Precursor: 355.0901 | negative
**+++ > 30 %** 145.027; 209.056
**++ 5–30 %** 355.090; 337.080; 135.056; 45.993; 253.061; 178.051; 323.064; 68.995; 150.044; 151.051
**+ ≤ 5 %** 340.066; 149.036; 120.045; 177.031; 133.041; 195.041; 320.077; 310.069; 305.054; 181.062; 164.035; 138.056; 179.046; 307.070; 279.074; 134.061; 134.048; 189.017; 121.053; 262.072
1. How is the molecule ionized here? [M-H]-
2. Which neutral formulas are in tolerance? C13H22ClFN2O4S (+0.3 ppm), C16H19Cl2FN4 (+0.8 ppm), C16H15F3N2O4 (-2.9 ppm); 54 CHNOPSFCl formulas within 5 ppm
3. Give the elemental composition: C16H15F3N2O4
4. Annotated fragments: 337.080 C16H12F3N2O3-; 209.056 C9H9N2O4-; 145.027 C7H4F3-
5. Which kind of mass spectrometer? Orbitrap ID-X
6. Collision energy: stepped or merged NCE 20/30/60
